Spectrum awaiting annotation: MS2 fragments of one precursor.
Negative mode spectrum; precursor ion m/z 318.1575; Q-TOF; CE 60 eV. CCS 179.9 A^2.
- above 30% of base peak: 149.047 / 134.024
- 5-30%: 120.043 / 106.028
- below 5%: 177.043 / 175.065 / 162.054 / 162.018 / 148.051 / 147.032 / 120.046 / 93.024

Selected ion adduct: [M-H]-. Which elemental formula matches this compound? C15H21N5O3. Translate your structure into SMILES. CC(C)C1COCCN(C(=O)c2n[nH]c3c(=O)n(C)cnc23)C1.
